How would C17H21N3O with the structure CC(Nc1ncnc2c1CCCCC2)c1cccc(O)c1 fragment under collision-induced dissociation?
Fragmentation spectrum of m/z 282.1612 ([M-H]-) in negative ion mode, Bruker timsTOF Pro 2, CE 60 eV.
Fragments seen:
- 91.0549 [0.10]
- 93.0353 [0.04]
- 107.0612 [0.04]
- 108.0565 [0.03]
- 118.0654 [0.05]
- 119.0503 [1.00]
- 132.0560 [0.13]
- 134.0712 [0.13]
- 135.0924 [0.10]
- 144.0554 [0.04]
- 145.0644 [0.03]
- 158.0719 [0.12]
- 160.0878 [0.34]
- 162.1043 [0.72]
